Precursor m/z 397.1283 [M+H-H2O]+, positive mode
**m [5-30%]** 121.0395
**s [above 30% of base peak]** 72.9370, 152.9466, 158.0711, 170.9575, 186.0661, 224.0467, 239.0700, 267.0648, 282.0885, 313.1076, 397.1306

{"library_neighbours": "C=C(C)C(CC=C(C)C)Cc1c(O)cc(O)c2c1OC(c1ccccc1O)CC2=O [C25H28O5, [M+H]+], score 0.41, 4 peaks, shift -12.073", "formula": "C22H22O8", "fragments": "282.0885 C17H14O4+, 267.0648 C16H11O4+, 239.0700 C15H11O3+", "class": "Podophyllotoxins", "np_class": "Shikimates and Phenylpropanoids / Lignans", "groups": "lactone, alcohol, methoxy, benzene ring", "smiles": "COc1cc(C2c3cc4c(cc3C(O)C3COC(=O)C23)OCO4)cc(OC)c1OC", "name": "podophyllotoxin", "instrument": "Orbitrap ID-X, MSn scans merged into one pseudo-MS2", "collision_energy": "NCE 20/30/40/60 merged"}
